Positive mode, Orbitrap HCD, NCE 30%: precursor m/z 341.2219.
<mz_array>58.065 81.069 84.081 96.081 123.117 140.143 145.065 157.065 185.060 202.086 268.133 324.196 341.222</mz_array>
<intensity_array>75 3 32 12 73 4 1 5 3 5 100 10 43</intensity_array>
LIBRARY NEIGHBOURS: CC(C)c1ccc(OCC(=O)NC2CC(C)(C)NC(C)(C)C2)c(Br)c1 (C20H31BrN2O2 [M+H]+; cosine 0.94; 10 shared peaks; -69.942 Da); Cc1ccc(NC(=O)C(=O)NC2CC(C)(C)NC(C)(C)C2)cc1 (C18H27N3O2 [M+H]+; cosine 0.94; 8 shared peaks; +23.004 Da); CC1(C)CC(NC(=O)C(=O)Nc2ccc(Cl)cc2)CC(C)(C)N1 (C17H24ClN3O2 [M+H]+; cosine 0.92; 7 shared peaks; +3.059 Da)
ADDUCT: [M+H]+
FORMULA: C21H28N2O2
PRECURSOR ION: C21H29N2O2+
RDBE: 9
SMILES: CC1(C)CC(NC(=O)COc2ccc3ccccc3c2)CC(C)(C)N1
